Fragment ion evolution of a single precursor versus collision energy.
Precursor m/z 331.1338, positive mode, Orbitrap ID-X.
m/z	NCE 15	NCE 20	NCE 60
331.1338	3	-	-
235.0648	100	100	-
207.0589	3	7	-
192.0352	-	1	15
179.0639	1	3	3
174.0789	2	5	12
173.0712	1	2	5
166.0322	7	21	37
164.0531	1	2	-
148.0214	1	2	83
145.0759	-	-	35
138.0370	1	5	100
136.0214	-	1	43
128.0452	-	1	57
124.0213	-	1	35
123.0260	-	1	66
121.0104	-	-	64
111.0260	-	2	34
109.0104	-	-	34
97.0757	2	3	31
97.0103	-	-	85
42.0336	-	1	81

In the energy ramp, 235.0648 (C10H11N4OS+) starts as the base peak and 138.0370 (C7H8NS+) ends as it.
Which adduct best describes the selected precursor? [M+H]+
Label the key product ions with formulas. 235.0648 C10H11N4OS+, 138.0370 C7H8NS+, 136.0214 C7H6NS+, 124.0213 C6H6NS+, 111.0260 C6H7S+, 109.0104 C6H5S+, 97.0757 C5H9N2+, 97.0103 C5H5S+
What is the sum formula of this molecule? C15H18N6OS
Deduced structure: Cc1cc(C)n(C(CNC(=O)c2cn(C)nn2)c2cccs2)n1
